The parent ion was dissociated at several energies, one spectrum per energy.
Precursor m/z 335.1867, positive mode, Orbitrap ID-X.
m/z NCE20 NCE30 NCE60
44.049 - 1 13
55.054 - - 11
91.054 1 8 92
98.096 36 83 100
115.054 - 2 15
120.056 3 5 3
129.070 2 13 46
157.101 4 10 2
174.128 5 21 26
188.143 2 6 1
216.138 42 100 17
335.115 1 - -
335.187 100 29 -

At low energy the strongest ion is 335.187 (C20H23N4O+), but at high energy 98.096 (C6H12N+) outgrows it.
Give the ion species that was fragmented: [M+H]+
Major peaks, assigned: 216.138 C14H18NO+, 174.128 C12H16N+, 129.070 C10H9+, 115.054 C9H7+, 98.096 C6H12N+, 91.054 C7H7+, 55.054 C4H7+, 44.049 C2H6N+
Deduce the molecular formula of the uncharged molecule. C20H22N4O
Give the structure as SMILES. O=C(Cn1nnc2ccccc21)N1CCCCCC1c1ccccc1
